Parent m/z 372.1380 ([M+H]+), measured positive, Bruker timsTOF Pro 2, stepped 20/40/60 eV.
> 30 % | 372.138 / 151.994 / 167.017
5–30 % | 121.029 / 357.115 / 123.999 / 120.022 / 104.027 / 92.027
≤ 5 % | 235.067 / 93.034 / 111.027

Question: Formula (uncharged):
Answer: C19H21N3O3S
Question: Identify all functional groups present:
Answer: amide; benzene ring; pyridine; piperidine
Question: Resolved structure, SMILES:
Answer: O=C(c1ccc(S(C)=O)cc1)N1CCC(NC(=O)c2ccncc2)CC1
